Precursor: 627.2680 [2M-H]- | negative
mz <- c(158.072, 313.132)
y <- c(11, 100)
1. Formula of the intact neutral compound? C16H18N4O3
2. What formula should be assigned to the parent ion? C32H35N8O6-
3. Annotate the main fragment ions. 313.132 C16H17N4O3-; 158.072 C9H8N3-
4. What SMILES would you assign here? Cc1cc(-n2cncn2)ccc1C(=O)NC1CCC(C(=O)O)C1
5. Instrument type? Bruker timsTOF Pro 2
6. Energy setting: 20/40/60 eV combined
7. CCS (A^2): 241.2
